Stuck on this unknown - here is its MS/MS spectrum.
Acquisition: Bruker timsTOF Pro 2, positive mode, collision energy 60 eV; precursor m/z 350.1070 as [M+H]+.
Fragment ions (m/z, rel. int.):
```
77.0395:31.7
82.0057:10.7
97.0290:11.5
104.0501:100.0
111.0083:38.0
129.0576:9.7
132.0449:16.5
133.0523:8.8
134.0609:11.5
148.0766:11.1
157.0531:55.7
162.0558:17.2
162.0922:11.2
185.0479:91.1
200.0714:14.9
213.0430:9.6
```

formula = C17H19NO5S
name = 1-(5-methanesulfonylfuran-2-carbonyl)-6-methoxy-2,3,4,5-tetrahydro-1H-1-benzazepine
smiles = COc1cccc2c1CCCCN2C(=O)c1ccc(S(C)(=O)=O)o1
